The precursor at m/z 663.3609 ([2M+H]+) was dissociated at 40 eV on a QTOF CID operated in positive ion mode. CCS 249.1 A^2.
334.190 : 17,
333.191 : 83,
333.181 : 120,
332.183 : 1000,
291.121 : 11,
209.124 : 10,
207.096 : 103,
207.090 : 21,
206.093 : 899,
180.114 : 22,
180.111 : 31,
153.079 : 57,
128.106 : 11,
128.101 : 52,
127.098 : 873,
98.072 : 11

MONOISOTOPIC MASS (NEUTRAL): 331.1757. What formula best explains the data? C15H21N7O2. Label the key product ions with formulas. 332.183 C15H22N7O2+; 206.093 C10H12N3O2+; 153.079 C6H9N4O+; 127.098 C5H11N4+. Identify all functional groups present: urea, pyridine, morpholine. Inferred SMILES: CCn1cnnc1CNC(=O)Nc1ccc(N2CCOCC2)nc1.
